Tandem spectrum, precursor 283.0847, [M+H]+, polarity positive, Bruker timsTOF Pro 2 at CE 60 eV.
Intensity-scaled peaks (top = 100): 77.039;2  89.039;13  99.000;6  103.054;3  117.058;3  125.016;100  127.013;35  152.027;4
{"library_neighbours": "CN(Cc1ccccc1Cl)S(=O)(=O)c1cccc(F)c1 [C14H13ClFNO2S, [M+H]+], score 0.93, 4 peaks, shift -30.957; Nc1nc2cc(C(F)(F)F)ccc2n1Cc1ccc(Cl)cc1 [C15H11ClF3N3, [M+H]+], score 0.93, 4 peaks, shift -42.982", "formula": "C13H15ClN2O3", "smiles": "Clc1ccccc1C1C(=O)NCCN1CC(=O)OC"}
